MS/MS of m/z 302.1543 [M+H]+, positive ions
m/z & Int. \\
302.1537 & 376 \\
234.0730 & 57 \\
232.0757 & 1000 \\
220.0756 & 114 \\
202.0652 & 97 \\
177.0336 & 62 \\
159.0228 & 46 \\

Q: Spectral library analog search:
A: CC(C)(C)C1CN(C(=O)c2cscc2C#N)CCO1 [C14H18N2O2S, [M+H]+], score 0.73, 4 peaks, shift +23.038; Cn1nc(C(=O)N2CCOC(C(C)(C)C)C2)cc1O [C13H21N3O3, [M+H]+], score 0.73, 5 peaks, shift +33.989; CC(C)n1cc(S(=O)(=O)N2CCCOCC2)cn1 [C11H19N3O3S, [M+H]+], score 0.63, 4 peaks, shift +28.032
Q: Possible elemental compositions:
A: C13H20F5NO (+1.7 ppm), C9H22F2N5O2P (-3.0 ppm), C13H23N3O3S (+3.4 ppm); 27 CHNOPSFCl formulas within 10 ppm
Q: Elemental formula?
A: C13H23N3O3S
Q: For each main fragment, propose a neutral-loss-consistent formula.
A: 232.0757 C8H14N3O3S+, 220.0756 C7H14N3O3S+, 202.0652 C7H12N3O2S+
Q: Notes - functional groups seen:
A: sulfonamide, morpholine, imidazole
Q: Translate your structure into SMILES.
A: CCn1cnc(S(=O)(=O)N2CCOC(C(C)(C)C)C2)c1
Q: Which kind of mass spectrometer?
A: Bruker timsTOF Pro 2
Q: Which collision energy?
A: 20 eV
Q: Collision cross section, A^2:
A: 174.5
